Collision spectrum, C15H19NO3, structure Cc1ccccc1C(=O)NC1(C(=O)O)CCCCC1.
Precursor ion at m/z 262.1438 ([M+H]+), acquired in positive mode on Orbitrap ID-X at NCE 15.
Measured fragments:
strong (>30%): 119.049
medium (5-30%): 98.096 216.138 262.143
